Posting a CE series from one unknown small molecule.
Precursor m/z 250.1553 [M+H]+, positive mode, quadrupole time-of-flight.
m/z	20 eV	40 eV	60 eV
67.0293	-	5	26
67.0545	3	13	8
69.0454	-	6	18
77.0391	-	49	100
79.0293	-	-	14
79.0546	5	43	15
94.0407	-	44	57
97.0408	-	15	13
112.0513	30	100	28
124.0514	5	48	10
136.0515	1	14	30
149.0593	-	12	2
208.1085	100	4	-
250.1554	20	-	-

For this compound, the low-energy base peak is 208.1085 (C10H14N3O2+) and the high-energy base peak is 77.0391 (C6H5+).
Major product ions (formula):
208.1085 C10H14N3O2+, 136.0515 C6H6N3O+, 124.0514 C5H6N3O+, 97.0408 C4H5N2O+, 94.0407 C4H4N3+, 79.0546 C6H7+, 79.0293 C4H3N2+, 77.0391 C6H5+
Elemental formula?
C13H19N3O2
Give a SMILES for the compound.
CC(C)Oc1nccnc1N1CC2C(CO)C2C1
Compound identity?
[(1R,5S,6R)-3-[3-(propan-2-yloxy)pyrazin-2-yl]-3-azabicyclo[3.1.0]hexan-6-yl]methanol
